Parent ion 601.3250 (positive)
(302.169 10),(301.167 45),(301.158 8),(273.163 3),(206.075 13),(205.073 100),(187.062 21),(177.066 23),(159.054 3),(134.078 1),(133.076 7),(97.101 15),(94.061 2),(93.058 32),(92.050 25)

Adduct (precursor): [2M+H]+. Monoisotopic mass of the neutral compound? 300.1586. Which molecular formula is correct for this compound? C16H20N4O2. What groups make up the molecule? ester; pyridine. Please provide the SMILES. O=C(OCC1CCCCC1)c1cn(Cc2cccnc2)nn1. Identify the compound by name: cyclohexylmethyl 1-[(pyridin-3-yl)methyl]-1H-1,2,3-triazole-4-carboxylate. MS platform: Bruker timsTOF Pro 2. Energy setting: 40 eV. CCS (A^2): 259.9.
